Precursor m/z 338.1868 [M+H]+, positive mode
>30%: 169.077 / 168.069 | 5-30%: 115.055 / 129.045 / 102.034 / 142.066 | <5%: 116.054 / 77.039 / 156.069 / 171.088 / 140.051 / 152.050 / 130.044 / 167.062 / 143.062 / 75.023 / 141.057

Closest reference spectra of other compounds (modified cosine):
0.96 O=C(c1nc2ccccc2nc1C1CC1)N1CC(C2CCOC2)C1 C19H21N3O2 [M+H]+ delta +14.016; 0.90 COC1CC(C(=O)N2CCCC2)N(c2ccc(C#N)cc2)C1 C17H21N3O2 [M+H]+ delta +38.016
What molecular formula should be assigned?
C20H23N3O2
What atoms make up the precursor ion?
C20H24N3O2+
Structurally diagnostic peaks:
77.039 = phenyl
Compound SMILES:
O=C(c1nc2ccccc2nc1C1CC1)N1CCC(C2CCOC2)C1
Instrument:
Bruker timsTOF Pro 2
Energy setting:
60 eV
Collision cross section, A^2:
178.2
